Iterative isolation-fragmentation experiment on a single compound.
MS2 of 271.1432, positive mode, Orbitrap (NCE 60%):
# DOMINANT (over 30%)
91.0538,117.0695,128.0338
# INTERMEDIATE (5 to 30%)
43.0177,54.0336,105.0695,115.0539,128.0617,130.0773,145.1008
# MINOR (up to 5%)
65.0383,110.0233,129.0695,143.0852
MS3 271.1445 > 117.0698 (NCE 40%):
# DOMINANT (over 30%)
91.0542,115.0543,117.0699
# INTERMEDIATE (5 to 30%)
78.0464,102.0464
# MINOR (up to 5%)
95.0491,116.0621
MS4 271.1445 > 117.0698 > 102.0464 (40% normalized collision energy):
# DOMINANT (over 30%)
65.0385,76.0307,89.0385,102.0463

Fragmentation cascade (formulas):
C16H19N2O2+ -(C7H10N2O2)-> C9H9+ -(CH3)-> C8H6+
Q: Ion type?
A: [M+H]+
Q: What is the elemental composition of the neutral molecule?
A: C16H18N2O2
Q: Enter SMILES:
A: Cc1cc(C(=O)N2CCC(Cc3ccccc3)C2)no1
